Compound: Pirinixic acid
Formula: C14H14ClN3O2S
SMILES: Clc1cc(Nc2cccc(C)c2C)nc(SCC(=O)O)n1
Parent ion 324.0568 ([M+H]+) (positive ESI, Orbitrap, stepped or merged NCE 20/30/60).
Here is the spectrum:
strong (>30%): 219.0687 278.0518 [C13H13ClN3S+] 306.0469 [C14H13ClN3OS+]
medium (5-30%): 105.0697 [C8H9+] 183.0918 [C12H11N2+] 215.0641 [C12H11N2S+] 242.0750 [C13H12N3S+] 324.0574 [C14H15ClN3O2S+]
weak (<5%): 71.9900 75.9946 79.0540 134.0963 144.0807 156.0807 158.0964 204.0451
